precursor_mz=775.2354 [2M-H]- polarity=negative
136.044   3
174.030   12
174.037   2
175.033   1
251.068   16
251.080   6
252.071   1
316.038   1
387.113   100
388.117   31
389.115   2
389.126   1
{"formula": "C18H20N4O4S", "groups": "amide; sulfonamide; benzene ring; imidazole", "smiles": "CCN(CC)S(=O)(=O)c1cccc(C(=O)Nc2ccc3[nH]c(=O)[nH]c3c2)c1", "name": "3-(diethylsulfamoyl)-N-(2-oxo-2,3-dihydro-1H-1,3-benzodiazol-5-yl)benzamide", "instrument": "Bruker timsTOF Pro 2", "collision_energy": "60 eV", "ccs": "258.6"}
